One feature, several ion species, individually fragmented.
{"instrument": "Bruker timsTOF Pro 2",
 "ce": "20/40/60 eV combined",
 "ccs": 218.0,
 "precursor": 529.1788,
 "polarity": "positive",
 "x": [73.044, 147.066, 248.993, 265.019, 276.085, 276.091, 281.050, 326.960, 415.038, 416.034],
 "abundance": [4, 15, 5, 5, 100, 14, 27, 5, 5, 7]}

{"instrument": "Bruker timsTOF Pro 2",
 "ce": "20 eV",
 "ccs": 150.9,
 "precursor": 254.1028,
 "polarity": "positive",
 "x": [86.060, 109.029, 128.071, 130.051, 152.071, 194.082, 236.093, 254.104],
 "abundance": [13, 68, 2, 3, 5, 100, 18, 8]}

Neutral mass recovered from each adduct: 253.0948 from 529.1788 as [2M+Na]+, 253.0955 from 254.1028 as [M+H]+.
{"formula": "C12H15NO5", "fragments": "from the [M+H]+ precursor, 236.093 C12H14NO4+, 194.082 C10H12NO3+, 152.071 C8H10NO2+, 109.029 C6H5O2+, 86.060 C4H8NO+", "smiles": "Cc1ccoc1C(=O)N1CCOCC1CC(=O)O"}
